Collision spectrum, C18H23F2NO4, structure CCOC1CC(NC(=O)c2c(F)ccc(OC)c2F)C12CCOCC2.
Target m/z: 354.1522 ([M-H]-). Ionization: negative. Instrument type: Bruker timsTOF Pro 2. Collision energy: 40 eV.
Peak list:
w (0-5%): 75.0245, 108.0010 [C6HFO-], 95.0305 [C6H4F-] | m (5-30%): 109.0092 [C6H2FO-] | s (30-100%): 143.0316 [C7H5F2O-], 128.0077 [C6H2F2O-], 123.0247 [C7H4FO-]
CCS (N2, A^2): 186.8
